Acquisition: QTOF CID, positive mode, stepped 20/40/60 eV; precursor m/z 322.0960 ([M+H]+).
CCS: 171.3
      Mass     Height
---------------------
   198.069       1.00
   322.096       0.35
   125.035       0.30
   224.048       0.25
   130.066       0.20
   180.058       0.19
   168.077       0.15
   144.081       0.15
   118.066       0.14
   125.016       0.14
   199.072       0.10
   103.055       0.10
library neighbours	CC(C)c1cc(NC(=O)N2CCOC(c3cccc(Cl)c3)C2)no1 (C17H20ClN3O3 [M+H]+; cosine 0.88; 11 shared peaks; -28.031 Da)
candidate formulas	C15H16ClN3O3 (+2.2 ppm), C11H20ClF3NO2P (+4.7 ppm), C10H13F6N3O2 (-7.7 ppm); 68 CHNOPSFCl formulas within 10 ppm
formula	C15H16ClN3O3
fragments	224.048 C11H11ClNO2+; 198.069 C10H13ClNO+; 180.058 C10H11ClN+; 130.066 C9H8N+; 125.035 C5H5N2O2+
diagnostic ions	125.016 = chlorobenzyl
name	2-(2-chlorophenyl)-N-(5-methyl-1,2-oxazol-3-yl)morpholine-4-carboxamide
smiles	Cc1cc(NC(=O)N2CCOC(c3ccccc3Cl)C2)no1
